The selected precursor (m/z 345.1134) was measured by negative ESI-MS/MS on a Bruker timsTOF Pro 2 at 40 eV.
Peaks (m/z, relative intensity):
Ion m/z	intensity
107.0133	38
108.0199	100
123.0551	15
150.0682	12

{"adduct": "[M-H]-", "formula": "C17H19ClN4O2", "groups": "amide; lactam; benzene ring; pyrazole; aryl chloride", "name": "2-chloro-5-(2-oxopyrrolidin-1-yl)-N-[1-(propan-2-yl)-1H-pyrazol-4-yl]benzamide", "smiles": "CC(C)n1cc(NC(=O)c2cc(N3CCCC3=O)ccc2Cl)cn1"}
